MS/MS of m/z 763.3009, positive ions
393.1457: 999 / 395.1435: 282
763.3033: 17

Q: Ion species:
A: [2M+Na]+
Q: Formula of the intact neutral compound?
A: C20H23ClN4O
Q: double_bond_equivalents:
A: 11
Q: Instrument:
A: Bruker timsTOF Pro 2
Q: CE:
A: stepped 20/40/60 eV
Q: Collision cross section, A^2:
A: 264.1
